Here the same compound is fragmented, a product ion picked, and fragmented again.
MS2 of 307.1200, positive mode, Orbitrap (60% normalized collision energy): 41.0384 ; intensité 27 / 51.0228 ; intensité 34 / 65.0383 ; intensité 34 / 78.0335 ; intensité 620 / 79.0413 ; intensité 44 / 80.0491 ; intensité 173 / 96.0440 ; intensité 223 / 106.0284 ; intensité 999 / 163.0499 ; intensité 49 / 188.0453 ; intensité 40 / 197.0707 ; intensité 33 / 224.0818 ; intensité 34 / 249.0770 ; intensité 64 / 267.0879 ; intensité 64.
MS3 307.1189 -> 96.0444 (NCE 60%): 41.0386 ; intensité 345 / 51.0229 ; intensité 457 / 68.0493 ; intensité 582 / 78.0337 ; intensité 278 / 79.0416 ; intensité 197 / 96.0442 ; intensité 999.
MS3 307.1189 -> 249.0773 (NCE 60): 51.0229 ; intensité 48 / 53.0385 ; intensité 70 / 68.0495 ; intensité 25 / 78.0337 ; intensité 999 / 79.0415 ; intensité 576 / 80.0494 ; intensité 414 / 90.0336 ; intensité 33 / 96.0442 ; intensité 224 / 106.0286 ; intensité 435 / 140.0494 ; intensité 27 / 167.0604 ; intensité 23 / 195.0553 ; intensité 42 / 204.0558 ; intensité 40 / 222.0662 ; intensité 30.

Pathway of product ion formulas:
C17H15N4O2+ -(C3H6O)-> C14H9N4O+
- What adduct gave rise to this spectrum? [M+H]+
- Chemical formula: C17H14N4O2
- Report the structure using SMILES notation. N(C(=O)c1cccnc1)c1ccc2ncn(C3CC3)c(=O)c2c1
